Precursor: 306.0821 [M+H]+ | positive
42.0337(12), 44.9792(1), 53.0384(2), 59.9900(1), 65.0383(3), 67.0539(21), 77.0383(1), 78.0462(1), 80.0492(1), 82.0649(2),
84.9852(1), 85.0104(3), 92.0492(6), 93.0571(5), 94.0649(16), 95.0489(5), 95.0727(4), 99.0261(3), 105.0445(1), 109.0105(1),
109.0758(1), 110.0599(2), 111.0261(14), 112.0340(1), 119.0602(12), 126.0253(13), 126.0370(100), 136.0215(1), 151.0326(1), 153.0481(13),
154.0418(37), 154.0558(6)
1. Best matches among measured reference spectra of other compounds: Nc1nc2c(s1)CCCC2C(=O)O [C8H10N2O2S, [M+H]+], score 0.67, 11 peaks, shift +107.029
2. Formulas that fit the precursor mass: C7H11F4N5O4 (+0.4 ppm), C15H16ClN3S (-1.7 ppm), C12H14ClF2N3O2 (+1.8 ppm), C9H15ClF3N3O3 (-1.9 ppm), C16H11N5S (+4.3 ppm); 26 CHNOPSFCl formulas within 5 ppm
3. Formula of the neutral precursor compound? C15H16ClN3S
4. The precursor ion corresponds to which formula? C15H17ClN3S+
5. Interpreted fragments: 154.0418 C8H9ClN+; 153.0481 C7H9N2S+; 126.0370 C6H8NS+
6. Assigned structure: CC(=NNc1nc2c(s1)CCCC2)c1ccc(Cl)cc1
7. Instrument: Orbitrap ID-X
8. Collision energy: NCE 60
